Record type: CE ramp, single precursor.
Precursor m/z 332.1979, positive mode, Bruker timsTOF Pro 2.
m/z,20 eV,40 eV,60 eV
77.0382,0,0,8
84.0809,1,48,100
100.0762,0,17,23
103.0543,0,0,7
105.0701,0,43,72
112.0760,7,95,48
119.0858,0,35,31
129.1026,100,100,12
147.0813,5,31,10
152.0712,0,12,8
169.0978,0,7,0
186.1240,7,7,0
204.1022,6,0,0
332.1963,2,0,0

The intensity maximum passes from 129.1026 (C6H13N2O+) at low energy to 84.0809 (C5H10N+) at high energy.
{"adduct": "[M+H]+", "fragments": "152.0712 C8H10NO2+, 147.0813 C10H11O+, 129.1026 C6H13N2O+, 119.0858 C9H11+, 112.0760 C6H10NO+, 105.0701 C8H9+, 100.0762 C5H10NO+, 84.0809 C5H10N+", "formula": "C18H25N3O3", "smiles": "O=C(CNC(=O)CCc1ccc(C)cc1)N1CCCC(C(N)=O)C1"}
